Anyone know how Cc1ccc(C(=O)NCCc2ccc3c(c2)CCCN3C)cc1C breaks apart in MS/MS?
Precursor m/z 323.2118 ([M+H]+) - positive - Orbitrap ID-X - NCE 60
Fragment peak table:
m/z	Relative	assignment
79.0539	6
103.0539	3	C8H7+
105.0695	34	C8H9+
123.0801	14
131.0726	3	C9H9N+
133.0645	89	C9H9O+
133.0757	15
144.0804	3	C10H10N+
146.0961	100	C10H12N+
158.0960	11	C11H12N+
159.1039	36	C11H13N+
160.1117	3	C11H14N+
172.1118	12	C12H14N+
174.1271	73	C12H16N+
